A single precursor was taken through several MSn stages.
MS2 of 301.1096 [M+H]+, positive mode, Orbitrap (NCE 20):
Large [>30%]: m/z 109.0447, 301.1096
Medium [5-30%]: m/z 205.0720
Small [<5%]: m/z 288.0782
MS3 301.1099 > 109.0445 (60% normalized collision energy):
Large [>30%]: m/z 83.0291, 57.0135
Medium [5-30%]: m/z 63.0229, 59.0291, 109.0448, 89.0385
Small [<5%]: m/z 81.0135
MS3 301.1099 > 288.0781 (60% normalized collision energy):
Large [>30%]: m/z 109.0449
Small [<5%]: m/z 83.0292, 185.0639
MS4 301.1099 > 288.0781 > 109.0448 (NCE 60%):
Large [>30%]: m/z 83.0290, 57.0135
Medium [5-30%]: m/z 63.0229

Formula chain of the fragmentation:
C15H14FN4O2+ -(C8H8N4O2)-> C7H6F+
FORMULA: C15H13FN4O2
SMILES: CN(Cc1ccccc1F)C(=O)c1cccn2c(=O)[nH]nc12
